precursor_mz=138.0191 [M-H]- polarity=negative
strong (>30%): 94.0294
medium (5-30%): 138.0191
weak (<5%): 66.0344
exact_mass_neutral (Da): 139.0269. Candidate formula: C6H5NO3. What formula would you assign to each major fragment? 94.0294 C5H4NO-, 66.0344 C4H4N-. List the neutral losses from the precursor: CO2 (carbon dioxide) to 94.0294. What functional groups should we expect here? carboxylic acid, pyridine. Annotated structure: O=C(O)c1ncccc1O. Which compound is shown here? 3-HYDROXYPICOLINIC ACID. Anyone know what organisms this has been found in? Streptomyces virginiae, Aloe africana. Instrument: Orbitrap ID-X. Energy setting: NCE 30.
